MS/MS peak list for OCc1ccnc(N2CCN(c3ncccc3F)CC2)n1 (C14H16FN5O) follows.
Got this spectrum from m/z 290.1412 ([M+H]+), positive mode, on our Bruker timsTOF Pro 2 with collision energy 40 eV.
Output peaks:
BIG PEAKS (above 30% of base peak)	139.0670, 152.0823
MID-SIZE PEAKS (5-30%)	96.0249, 108.0561, 112.0560, 113.0515, 119.0609, 123.0795, 133.0639, 134.0717, 137.0515
SMALL PEAKS (below 5%)	93.0449, 95.0482, 107.0607, 165.0830, 178.0981
